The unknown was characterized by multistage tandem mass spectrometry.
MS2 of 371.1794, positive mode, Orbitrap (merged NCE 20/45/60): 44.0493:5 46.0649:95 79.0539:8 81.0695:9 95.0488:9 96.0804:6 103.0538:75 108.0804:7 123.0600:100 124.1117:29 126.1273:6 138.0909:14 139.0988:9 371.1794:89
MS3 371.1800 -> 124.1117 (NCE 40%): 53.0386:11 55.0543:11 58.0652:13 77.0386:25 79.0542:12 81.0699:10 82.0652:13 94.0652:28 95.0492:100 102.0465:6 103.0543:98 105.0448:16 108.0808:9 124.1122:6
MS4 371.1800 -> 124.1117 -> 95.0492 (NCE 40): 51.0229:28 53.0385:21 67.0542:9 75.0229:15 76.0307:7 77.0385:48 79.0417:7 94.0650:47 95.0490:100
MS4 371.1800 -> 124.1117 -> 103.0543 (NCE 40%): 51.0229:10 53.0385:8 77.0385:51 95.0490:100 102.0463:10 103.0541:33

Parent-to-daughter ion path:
C18H28FN2O3S+ -(C10H14FNO3S)-> C8H14N+ -(H7N)-> C8H7+
ADDUCT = [M+H]+
FORMULA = C18H27FN2O3S
NAME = 4-[2-(4-fluorophenyl)ethanesulfonyl]-N,N-dimethyl-octahydro-2H-1,4-benzoxazin-7-amine
SMILES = CN(C)C1CCC2C(C1)OCCN2S(=O)(=O)CCc1ccc(F)cc1
